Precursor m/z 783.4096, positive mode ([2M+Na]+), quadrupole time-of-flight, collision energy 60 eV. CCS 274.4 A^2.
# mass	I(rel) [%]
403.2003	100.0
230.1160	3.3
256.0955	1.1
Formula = C23H28N2O3
Precursor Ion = C46H56N4NaO6+
Name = 3-(2-methyl-2,3-dihydro-1H-inden-2-yl)-1-{[4-methyl-2-(oxolan-3-yloxy)phenyl]methyl}urea
Smiles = Cc1ccc(CNC(=O)NC2(C)Cc3ccccc3C2)c(OC2CCOC2)c1
